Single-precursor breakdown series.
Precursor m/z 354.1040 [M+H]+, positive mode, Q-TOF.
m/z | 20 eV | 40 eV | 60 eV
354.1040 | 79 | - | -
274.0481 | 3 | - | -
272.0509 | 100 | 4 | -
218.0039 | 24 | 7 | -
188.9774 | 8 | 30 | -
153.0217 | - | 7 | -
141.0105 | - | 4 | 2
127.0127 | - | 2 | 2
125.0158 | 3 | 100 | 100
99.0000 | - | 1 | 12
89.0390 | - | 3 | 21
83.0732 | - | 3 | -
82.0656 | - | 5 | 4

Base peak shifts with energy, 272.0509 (C12H15ClNO2S+) first, then 125.0158 (C7H6Cl+) at the top of the ramp.
1. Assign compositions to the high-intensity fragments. 272.0509 C12H15ClNO2S+; 218.0039 C8H9ClNO2S+; 188.9774 C7H6ClO2S+; 125.0158 C7H6Cl+; 89.0390 C7H5+
2. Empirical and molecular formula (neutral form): C16H20ClN3O2S
3. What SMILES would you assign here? c1cc(C)c(S(=O)(=O)N2CCCC(n3cc(C)cn3)C2)c(Cl)c1
